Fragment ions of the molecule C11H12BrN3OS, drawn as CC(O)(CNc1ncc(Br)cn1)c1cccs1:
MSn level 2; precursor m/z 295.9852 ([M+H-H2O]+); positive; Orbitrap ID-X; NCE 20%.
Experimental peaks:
44.049 (3, C2H6N+), 123.026 (9, C7H7S+), 197.966 (4, C6H5BrN3+), 252.942 (9), 266.958 (7, C10H8BrN2S+), 278.958 (3, C11H8BrN2S+), 295.985 (100, C11H11BrN3S+)
